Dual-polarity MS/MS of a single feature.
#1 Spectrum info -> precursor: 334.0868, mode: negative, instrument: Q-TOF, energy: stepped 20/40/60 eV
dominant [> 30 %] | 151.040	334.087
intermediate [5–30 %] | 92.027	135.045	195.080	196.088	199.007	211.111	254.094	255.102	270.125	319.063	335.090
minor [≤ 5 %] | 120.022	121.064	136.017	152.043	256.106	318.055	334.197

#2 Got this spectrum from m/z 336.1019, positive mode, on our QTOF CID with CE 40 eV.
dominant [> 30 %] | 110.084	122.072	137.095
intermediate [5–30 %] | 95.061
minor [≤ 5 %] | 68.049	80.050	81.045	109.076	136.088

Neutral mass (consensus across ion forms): 335.0941 from 334.0868 as [M-H]-, 335.0946 from 336.1019 as [M+H]+
formula: C15H17N3O4S
fragments: from the [M-H]- precursor, 319.063 C14H13N3O4S-, 199.007 C8H7O4S-, 135.045 C8H7O2-
smiles: COC(=O)c1ccc(S(=O)(=O)Nc2ccc(N(C)C)nc2)cc1
name: methyl 4-{[6-(dimethylamino)pyridin-3-yl]sulfamoyl}benzoate
